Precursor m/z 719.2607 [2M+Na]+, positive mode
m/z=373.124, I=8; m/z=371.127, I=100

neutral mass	348.1368
formula	C15H20N6O2S
instrument	Bruker timsTOF Pro 2
collision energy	20 eV
ccs	253.2
